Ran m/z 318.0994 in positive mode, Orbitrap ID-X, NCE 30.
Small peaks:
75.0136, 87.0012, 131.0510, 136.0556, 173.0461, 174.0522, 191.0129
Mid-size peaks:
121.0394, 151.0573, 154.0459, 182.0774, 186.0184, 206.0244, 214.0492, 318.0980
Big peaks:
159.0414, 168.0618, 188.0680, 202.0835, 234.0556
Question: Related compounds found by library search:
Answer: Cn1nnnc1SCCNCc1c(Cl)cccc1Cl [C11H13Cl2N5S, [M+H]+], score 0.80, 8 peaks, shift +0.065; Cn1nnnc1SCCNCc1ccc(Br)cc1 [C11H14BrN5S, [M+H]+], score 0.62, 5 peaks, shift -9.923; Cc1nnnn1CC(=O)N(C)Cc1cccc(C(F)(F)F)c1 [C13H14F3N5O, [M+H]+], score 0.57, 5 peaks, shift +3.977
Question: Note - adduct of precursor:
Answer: [M+H]+
Question: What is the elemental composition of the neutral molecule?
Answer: C12H14F3N5S
Question: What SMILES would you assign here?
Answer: Cn1nnnc1SCCNCc1ccccc1C(F)(F)F
